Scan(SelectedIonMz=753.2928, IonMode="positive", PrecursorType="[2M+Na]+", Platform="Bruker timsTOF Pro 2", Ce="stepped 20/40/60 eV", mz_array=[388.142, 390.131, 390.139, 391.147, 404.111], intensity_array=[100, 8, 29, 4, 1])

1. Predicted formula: C18H24ClN3O3
